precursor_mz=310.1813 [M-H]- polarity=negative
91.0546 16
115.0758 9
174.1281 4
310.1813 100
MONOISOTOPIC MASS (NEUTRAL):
311.1885
Write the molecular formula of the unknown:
C20H25NO2
Which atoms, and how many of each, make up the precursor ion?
C20H24NO2-
Assign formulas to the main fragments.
174.1281 C12H16N-, 115.0758 C6H11O2-, 91.0546 C7H7-
Canonical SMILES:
CC(C)CC(C(=O)O)N(Cc1ccccc1)Cc1ccccc1
What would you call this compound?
N,N-dibenzylleucine
Instrument:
Orbitrap ID-X
Collision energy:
NCE 20/45/60 merged
